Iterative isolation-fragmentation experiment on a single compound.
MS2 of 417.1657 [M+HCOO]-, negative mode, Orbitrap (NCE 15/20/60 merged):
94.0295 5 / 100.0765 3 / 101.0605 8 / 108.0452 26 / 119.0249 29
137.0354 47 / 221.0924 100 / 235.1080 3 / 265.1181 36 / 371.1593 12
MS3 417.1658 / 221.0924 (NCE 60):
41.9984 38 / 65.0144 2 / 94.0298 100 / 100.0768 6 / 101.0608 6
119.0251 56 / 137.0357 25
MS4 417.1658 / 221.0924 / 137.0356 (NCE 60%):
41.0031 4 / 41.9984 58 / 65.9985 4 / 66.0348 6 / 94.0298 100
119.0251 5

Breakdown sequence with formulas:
C21H25N2O7-, minus C10H12O4 gives C11H13N2O3-
Identify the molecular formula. C20H24N2O5. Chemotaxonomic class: Pyridines and derivatives / Pyridinecarboxylic acids and derivatives. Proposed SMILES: CC(C)CC(=O)NCCn1cc(C(=O)O)c(=O)cc1C(O)c1ccccc1. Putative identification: 3-Pyridinecarboxylic acid, 1,4-dihydro-6-(hydroxyphenylmethyl)-1-[2-[(3-methyl-1-oxobutyl)amino]ethyl]-4-oxo-.
